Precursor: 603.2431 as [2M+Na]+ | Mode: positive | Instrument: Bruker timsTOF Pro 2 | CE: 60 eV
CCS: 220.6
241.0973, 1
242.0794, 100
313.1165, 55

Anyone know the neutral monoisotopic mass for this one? 290.1267. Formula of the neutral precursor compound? C15H18N2O4. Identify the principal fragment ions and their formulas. 313.1165 C15H18N2NaO4+; 242.0794 C12H13NNaO3+. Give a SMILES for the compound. CC(NC(=O)Cc1ccc(N2CCCC2=O)cc1)C(=O)O.
